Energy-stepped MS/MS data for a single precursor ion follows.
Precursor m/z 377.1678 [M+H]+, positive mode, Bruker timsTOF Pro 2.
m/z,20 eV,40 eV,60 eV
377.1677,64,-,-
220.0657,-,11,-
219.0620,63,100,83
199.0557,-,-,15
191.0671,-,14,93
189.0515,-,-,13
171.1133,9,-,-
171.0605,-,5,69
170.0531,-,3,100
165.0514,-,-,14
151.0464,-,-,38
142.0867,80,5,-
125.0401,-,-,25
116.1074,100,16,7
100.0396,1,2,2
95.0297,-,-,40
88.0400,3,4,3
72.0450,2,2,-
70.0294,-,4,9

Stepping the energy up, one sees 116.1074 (C6H14NO+) lose its lead to 170.0531 (C12H7F+).
{"formula": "C20H22F2N2O3", "smiles": "CCC1COCCN1C(=O)NCc1ccc(Oc2ccccc2F)c(F)c1"}
